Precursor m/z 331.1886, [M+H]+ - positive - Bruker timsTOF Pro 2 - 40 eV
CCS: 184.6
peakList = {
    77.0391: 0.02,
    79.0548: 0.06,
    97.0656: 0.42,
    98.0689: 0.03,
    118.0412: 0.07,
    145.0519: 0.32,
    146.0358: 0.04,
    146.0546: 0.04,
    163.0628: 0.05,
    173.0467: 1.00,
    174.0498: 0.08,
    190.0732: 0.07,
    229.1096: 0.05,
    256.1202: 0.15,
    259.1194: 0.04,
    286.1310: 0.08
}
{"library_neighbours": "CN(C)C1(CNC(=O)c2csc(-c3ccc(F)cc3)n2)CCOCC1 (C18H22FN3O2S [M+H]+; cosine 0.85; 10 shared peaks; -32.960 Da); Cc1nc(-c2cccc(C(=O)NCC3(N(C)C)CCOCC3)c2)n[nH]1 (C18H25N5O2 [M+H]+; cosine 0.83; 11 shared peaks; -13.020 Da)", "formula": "C16H22N6O2", "precursor_ion": "C16H23N6O2+", "groups": "amide; tertiary amine; pyridine", "name": "N-{[4-(dimethylamino)oxan-4-yl]methyl}-2-(1H-1,2,4-triazol-1-yl)pyridine-4-carboxamide", "smiles": "O1CCC(CNC(=O)c2ccnc(-n3cncn3)c2)(N(C)C)CC1"}
